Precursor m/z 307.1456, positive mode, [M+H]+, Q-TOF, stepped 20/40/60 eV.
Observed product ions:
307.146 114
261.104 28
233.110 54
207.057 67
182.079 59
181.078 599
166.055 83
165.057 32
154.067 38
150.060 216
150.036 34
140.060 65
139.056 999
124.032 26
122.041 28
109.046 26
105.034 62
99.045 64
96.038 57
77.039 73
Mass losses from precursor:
C3H6O2 (C3H6O2 (methyl acetate or propionic acid)) to 233.110
Empirical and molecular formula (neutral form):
C16H19FN2O3
Please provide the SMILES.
CCOC1CC(c2nc(Cc3ccc(OC)c(F)c3)no2)C1
